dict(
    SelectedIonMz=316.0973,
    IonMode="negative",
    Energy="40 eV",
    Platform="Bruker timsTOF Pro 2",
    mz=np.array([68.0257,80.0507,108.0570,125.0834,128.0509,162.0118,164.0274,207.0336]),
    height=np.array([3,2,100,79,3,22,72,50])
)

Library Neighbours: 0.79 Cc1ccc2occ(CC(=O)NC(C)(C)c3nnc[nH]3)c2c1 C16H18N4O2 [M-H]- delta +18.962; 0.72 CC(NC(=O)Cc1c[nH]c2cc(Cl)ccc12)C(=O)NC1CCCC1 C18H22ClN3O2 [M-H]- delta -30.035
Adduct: [M-H]-
Candidate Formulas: C15H16ClN5O (+0.8 ppm), C9H20FN3O6S (-3.5 ppm), C17H16FNO4 (-5.5 ppm), C12H20ClN5OS (-9.9 ppm); 56 CHNOPSFCl formulas within 10 ppm
Formula: C15H16ClN5O
Groups: amide, benzene ring, indole, aryl chloride
Smiles: CC(C)(NC(=O)Cc1c[nH]c2cc(Cl)ccc12)c1nnc[nH]1
